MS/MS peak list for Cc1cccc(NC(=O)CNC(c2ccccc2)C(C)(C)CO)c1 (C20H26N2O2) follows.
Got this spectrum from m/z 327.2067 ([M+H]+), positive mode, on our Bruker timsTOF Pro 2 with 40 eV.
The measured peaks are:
79.055/6
91.055/52
103.055/5
105.071/100
108.081/96
117.071/7
145.102/12
165.103/7
